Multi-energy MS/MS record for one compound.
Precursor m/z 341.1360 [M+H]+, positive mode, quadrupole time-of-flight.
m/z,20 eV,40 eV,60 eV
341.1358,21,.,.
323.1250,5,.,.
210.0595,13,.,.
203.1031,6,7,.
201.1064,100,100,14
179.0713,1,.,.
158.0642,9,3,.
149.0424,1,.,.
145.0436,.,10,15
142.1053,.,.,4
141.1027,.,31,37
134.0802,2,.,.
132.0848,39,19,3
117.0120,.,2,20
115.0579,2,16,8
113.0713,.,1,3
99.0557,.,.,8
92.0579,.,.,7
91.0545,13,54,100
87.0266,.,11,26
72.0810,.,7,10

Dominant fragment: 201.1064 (C9H17N2OS+) at low energy, 91.0545 (C7H7+) at high energy.
Fragments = 210.0595 C10H12NO2S+, 201.1064 C9H17N2OS+, 145.0436 C5H9N2OS+, 141.1027 C7H13N2O+, 132.0848 C6H14NS+, 117.0120 C3H5N2OS+, 115.0579 C6H11S+, 91.0545 C7H7+
Formula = C16H24N2O2S2
Smiles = C(CNC(=O)N1CCSC(C)(C)C1)S(=O)Cc1ccccc1
Name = 2,2-dimethyl-N-(2-phenylmethanesulfinylethyl)thiomorpholine-4-carboxamide
